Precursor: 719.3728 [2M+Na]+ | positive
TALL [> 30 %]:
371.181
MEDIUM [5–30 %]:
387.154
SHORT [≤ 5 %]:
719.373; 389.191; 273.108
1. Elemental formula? C16H24N6O3
2. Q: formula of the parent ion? C32H48N12NaO6+
3. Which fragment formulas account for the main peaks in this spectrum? 371.181 C16H24N6NaO3+
4. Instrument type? Bruker timsTOF Pro 2
5. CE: 20 eV
6. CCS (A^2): 268.5
